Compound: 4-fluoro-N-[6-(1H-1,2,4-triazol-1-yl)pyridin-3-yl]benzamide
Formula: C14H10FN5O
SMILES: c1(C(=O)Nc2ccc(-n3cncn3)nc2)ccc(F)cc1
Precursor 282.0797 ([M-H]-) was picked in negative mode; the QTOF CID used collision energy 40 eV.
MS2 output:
# high, >30%
95.0309 144.0209 158.0377 159.0318 186.0429 240.0578 282.0803
# mid, 5-30%
116.0252
Ion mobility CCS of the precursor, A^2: 161.5
